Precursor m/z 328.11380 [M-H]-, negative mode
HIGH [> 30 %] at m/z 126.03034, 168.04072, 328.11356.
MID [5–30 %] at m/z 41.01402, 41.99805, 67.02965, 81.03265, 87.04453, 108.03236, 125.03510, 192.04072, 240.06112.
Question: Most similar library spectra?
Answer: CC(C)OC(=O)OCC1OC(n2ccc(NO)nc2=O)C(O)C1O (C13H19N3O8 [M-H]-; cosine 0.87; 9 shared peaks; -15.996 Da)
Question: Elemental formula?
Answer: C13H19N3O7
Question: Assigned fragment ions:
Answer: 168.04072 C6H6N3O3-; 126.03034 C4H4N3O2-; 125.03510 C5H5N2O2-; 108.03236 C5H4N2O-; 41.99805 CNO-
Question: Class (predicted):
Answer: Nucleosides, nucleotides, and analogues / Pyrimidine nucleosides
Question: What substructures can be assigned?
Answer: ester, alcohol, pyrimidine
Question: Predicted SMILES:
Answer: CC(C)C(=O)OCC1OC(n2ccc(NO)nc2=O)C(O)C1O
Question: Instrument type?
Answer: Orbitrap ID-X
Question: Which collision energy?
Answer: NCE 20/30/60 merged
